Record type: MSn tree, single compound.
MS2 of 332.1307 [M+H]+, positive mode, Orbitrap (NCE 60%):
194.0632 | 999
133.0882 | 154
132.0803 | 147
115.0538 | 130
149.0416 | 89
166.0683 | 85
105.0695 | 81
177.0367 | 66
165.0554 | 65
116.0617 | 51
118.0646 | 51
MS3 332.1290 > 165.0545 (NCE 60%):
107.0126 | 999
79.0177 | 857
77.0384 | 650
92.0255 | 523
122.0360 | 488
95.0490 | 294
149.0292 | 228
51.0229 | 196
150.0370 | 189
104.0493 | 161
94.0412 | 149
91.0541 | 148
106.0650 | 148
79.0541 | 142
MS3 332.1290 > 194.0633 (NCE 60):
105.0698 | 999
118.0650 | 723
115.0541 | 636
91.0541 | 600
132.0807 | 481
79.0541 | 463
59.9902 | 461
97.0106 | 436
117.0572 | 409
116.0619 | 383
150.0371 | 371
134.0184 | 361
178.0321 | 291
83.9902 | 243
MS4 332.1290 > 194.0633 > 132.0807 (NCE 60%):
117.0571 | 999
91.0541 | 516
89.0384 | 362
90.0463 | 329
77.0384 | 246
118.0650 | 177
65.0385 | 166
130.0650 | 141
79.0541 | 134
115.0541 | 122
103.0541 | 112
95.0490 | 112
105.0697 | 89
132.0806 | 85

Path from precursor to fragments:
C18H22NO3S+ -(C9H13NS)-> C9H9O3+
C18H22NO3S+ -(C8H10O2)-> C10H12NOS+ -(CH2OS)-> C9H10N+
Formula: C18H21NO3S
Smiles: COc1cccc(C(=O)c2c(N)sc3c2CCC(C)C3)c1OC
